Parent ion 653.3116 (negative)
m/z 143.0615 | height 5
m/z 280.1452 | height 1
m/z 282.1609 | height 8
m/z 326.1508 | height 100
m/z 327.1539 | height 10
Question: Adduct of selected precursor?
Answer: [2M-H]-
Question: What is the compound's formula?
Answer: C18H21N3O3
Question: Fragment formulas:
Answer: 326.1508 C18H20N3O3-, 282.1609 C17H20N3O-, 143.0615 C9H7N2-
Question: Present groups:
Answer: carboxylic acid; amide; benzene ring; piperidine; pyrazole
Question: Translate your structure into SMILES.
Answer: c1cnn(-c2ccc(C(=O)N3CCCC(CCC(=O)O)C3)cc2)c1
Question: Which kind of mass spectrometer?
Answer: Bruker timsTOF Pro 2
Question: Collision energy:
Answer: stepped 20/40/60 eV
Question: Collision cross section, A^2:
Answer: 247.9
